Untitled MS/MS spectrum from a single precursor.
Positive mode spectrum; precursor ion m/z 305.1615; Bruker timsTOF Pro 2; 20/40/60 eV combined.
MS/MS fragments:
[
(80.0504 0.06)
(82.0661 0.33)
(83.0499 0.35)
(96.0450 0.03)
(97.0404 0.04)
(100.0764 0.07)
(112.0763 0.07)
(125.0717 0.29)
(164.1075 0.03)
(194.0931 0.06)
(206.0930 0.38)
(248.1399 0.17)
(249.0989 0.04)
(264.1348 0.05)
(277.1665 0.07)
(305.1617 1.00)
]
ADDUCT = [M+H]+
FORMULA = C15H20N4O3
GROUPS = amide, piperidine, pyrrolidine
SMILES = Cc1nonc1CC(=O)NC1C2CN(C(=O)C3(C)CC3)CC21
